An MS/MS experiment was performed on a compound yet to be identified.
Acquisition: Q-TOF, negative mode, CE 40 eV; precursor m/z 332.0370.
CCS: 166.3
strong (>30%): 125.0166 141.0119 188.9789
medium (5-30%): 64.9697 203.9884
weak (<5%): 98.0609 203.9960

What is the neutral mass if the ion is [M-H]-? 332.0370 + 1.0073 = 333.0443 Da.
Within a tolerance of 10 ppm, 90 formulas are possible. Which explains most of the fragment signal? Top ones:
C8H13F2N3O7S +0.1 ppm, 100%
C13H16ClNO5S +1.5 ppm, 100%
C13H12N5O2PS -2.0 ppm, 100%
Explained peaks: C13H16ClNO5S ties C8H13F2N3O7S. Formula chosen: C13H16ClNO5S (+1.5 ppm, RDBE 6).
Diagnostic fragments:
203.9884 C7H7ClNO2S-, loss of C6H8O3
188.9789 C7H6ClO2S-, loss of C6H9NO3
141.0119 C7H6ClO-, loss of C6H9NO4S
125.0166 C7H6Cl-, loss of C6H9NO5S
64.9697 HO2S-, loss of C13H14ClNO3
Hence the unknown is O=S(=O)(c1cc(Cl)c(C)c(C(=O)O)c1)N1CCCC(O)C1, corresponding to C13H16ClNO5S.
